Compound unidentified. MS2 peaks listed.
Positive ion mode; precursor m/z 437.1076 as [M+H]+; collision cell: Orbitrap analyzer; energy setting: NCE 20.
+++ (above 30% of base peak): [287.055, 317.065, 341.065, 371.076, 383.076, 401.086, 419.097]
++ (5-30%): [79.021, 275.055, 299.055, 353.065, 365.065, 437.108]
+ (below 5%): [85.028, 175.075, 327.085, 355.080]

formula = C20H20O11
smiles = COc1cc2c(=O)c3c(O)c(C4OC(CO)C(O)C(O)C4O)c(O)cc3oc2cc1O
name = 7-O-Methylmangiferin
main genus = Polygala
